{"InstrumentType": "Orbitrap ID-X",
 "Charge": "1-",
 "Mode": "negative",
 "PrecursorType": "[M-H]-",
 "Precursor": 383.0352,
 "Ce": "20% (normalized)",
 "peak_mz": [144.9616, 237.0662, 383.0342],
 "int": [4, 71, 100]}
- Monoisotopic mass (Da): 384.0432
- Elemental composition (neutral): C20H14Cl2N2O2
- Major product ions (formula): 237.0662 C14H9N2O2-; 144.9616 C6H3Cl2-
- Annotation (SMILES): O=C(Nc1ccccc1)c1ccc(NC(=O)c2ccc(Cl)cc2Cl)cc1
